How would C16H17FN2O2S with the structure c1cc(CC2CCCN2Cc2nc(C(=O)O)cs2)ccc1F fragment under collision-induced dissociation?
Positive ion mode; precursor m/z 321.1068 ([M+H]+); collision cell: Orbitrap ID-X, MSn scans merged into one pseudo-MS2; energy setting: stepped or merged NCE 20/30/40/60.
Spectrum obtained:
192.1182; 100 <C12H15FN+>
109.0446; 34 <C7H6F+>
44.0494; 30 <C2H6N+>
83.0291; 8
321.1067; 6 <C16H18FN2O2S+>
70.0649; 5 <C4H8N+>
57.0135; 3
83.0728; 3 <C5H9N+>
